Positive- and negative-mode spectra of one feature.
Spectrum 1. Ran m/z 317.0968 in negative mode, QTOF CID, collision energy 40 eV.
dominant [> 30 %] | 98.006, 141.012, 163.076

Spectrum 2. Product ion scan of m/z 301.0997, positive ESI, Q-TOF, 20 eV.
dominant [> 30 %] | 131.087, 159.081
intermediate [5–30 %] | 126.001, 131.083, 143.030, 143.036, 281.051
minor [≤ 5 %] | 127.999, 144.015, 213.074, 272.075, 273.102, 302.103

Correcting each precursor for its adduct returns 318.1041 from 317.0968 as [M-H]-; 318.1030 from 301.0997 as [M+H-H2O]+.
FORMULA: C16H18N2O3S
FRAGMENTS: from the [M-H]- precursor, 163.076 C10H11O2-; 141.012 C5H5N2OS-; 98.006 C4H4NS-
NAME: 3-[(4-methyl-1,3-thiazol-5-yl)formamido]-2-[(4-methylphenyl)methyl]propanoic acid
SMILES: Cc1ccc(CC(CNC(=O)c2scnc2C)C(=O)O)cc1
